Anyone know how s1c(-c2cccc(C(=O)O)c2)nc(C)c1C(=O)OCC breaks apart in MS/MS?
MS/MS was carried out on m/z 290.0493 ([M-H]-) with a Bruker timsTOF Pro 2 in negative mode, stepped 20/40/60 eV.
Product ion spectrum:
mass/charge | intensity | label
----- | ----- | -----
70.995 | 9 | 
102.034 | 3 | 
134.007 | 3 | 
158.007 | 2 | C9H4NS-
173.030 | 20 | C10H7NS-
218.028 | 6 | C11H8NO2S-
246.059 | 100 | C13H12NO2S-
290.048 | 10 | C14H12NO4S-
